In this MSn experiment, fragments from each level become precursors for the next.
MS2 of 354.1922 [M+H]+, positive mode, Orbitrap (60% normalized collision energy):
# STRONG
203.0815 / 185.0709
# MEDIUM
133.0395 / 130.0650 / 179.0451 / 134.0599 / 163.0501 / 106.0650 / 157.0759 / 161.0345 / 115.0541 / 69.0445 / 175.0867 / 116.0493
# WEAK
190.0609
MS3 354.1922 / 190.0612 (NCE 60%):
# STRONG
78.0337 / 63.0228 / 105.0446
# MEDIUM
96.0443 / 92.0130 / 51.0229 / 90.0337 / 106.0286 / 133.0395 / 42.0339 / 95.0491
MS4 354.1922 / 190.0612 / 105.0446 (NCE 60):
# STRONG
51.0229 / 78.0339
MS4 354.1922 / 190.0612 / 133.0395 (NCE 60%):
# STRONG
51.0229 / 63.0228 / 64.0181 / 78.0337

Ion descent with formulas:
C19H24N5O2+, minus C10H16N2 gives C9H8N3O2+, minus C3H3NO2 gives C6H5N2+
C19H24N5O2+, minus C10H16N2 gives C9H8N3O2+, minus C2H3NO gives C7H5N2O+
Predicted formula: C19H23N5O2
Structural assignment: Cc1cc(C(=O)N2CCCC(n3ccnc3)C2)c2c(C(C)C)noc2n1
